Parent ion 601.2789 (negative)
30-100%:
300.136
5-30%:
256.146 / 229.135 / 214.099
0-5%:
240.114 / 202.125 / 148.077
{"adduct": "[2M-H]-", "formula": "C16H19N3O3", "fragments": "300.136 C16H18N3O3-; 256.146 C15H18N3O-; 214.099 C12H12N3O-", "groups": "carboxylic acid, amide, benzene ring, pyrazole", "smiles": "c1c(C)cc(C)cc1C(=O)Nc1cnn(C(C)(C)C(=O)O)c1", "name": "2-[4-(3,5-dimethylbenzamido)-1H-pyrazol-1-yl]-2-methylpropanoic acid", "instrument": "Bruker timsTOF Pro 2", "collision_energy": "stepped 20/40/60 eV", "ccs": "242.8"}
